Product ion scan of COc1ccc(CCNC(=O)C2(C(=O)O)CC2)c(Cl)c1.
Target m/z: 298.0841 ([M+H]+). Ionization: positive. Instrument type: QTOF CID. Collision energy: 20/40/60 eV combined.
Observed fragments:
LARGE (above 30% of base peak): 280.074 [C14H15ClNO3+] 169.042 [C9H10ClO+] | MEDIUM (5-30%): 298.086 [C14H17ClNO4+] 212.048 [C10H11ClNO2+] 155.026 [C8H8ClO+] 154.019 [C8H7ClO+] 134.073 133.065 [C9H9O+] 119.050 [C8H7O+] 118.042 113.024 [C5H5O3+] 103.055 [C8H7+] 97.029 [C5H5O2+] 95.014 [C5H3O2+] 91.055 [C7H7+] 90.047 [C7H6+]
CCS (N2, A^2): 164.8
